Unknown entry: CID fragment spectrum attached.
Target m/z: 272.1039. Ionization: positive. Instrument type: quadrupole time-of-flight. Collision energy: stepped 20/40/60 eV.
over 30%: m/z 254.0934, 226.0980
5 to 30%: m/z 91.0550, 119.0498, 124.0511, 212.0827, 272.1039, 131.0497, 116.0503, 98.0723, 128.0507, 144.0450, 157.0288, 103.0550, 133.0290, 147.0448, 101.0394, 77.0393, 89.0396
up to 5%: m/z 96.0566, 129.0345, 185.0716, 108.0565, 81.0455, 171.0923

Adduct [M+H]+ -> M = 272.1039 - 1.0073 = 271.0966 Da
Got 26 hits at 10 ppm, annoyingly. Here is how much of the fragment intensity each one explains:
C11H14FN3O4 -0.8 ppm, 93%
C14H13N3O3 +3.4 ppm, 100%
C8H14N7O2P +7.2 ppm, 100%
Parsimony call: C14H13N3O3 (+3.4 ppm, RDBE 10) beats C8H14N7O2P, which covers the fragments equally but needs more heteroatom kinds.
Key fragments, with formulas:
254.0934 C14H12N3O2+, loss of water (H2O)
226.0980 C13H12N3O+, loss of formic acid (or H2O + CO) (CH2O2)
124.0511 C5H6N3O+, loss of C9H8O2
119.0498 C8H7O+, loss of C6H7N3O2
91.0550 C7H7+, loss of C7H7N3O3; benzyl/tropylium
These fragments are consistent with N-(3-methyl-1H-pyrazol-5-yl)-1-oxo-3,4-dihydro-1H-2-benzopyran-3-carboxamide, C14H13N3O3 (Cc1cc(NC(=O)C2Cc3ccccc3C(=O)O2)[nH]n1).
